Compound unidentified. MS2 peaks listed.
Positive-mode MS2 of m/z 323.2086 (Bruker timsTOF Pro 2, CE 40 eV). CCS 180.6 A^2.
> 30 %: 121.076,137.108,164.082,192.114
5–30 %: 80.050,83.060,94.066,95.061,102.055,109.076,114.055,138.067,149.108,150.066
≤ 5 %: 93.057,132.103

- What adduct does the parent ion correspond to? [M+H]+
- Formula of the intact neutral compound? C16H26N4O3
- Does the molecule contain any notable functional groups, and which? methoxy; urea; morpholine; pyrazole
- Compound: N-[(4-cyclobutyl-1-methyl-1H-pyrazol-5-yl)methyl]-2-(methoxymethyl)morpholine-4-carboxamide
- Structure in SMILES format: C1CN(C(=O)NCc2c(C3CCC3)cnn2C)CC(COC)O1
